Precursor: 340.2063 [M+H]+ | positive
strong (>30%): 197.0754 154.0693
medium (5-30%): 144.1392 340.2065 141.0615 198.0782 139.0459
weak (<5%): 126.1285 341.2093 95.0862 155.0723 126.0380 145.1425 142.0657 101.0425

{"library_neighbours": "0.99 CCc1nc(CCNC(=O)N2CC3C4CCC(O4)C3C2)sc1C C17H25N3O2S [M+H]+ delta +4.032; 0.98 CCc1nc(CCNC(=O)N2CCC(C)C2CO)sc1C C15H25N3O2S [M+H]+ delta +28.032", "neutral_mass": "339.1980", "formula": "C17H29N3O2S", "precursor_ion": "C17H30N3O2S+", "fragments": "197.0754 C9H13N2OS+; 154.0693 C8H12NS+; 144.1392 C8H18NO+; 141.0615 C7H11NS+; 139.0459 C7H9NS+; 126.1285 C8H16N+", "smiles": "CCc1nc(CCNC(=O)N(C)CC2CCCCC2O)sc1C", "instrument": "Bruker timsTOF Pro 2", "collision_energy": "20/40/60 eV combined", "ccs": "183.2"}
